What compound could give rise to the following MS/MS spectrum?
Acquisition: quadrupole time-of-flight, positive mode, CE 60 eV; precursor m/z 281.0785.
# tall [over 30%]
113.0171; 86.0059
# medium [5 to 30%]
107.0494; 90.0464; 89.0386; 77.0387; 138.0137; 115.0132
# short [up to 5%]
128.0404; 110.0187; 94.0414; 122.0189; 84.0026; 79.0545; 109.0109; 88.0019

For [M+H]+ the neutral molecule weighs 281.0785 - 1.0073 = 280.0712.
Candidates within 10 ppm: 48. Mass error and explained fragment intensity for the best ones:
C10H17FN2O2S2 -1.2 ppm, 90%
C13H16N2OS2 +2.9 ppm, 97%
C9H16N2O6S -6.0 ppm, 90%
C10H14F2N2O3S +6.8 ppm, 97%
Equal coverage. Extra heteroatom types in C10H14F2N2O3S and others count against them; C13H16N2OS2 stands (+2.9 ppm, RDBE 7).
Diagnostic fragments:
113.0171 C4H5N2S+, loss of C9H12OS
90.0464 C7H6+, loss of C6H11N2OS2
89.0386 C7H5+, loss of C6H12N2OS2
86.0059 C3H4NS+, loss of C10H13NOS
77.0387 C6H5+, loss of C7H12N2OS2; phenyl
Product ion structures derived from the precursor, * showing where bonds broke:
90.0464 *Cc1ccc(*)cc1
89.0386 *Cc1ccc(*)cc1
86.0059 *c1cnc(*)s1
77.0387 *c1ccc(*)cc1
Annotation: CCc1cnc(NCc2ccc(S(C)=O)cc2)s1, C13H16N2OS2
